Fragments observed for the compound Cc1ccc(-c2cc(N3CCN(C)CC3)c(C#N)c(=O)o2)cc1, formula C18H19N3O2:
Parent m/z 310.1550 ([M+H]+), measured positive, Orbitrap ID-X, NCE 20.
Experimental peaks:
#m/z	I
85.0756	10.5
86.0596	2.2
119.0487	16.3
226.0860	4.1
252.1017	2.8
253.0971	2.2
292.1445	3.1
310.1550	100.0
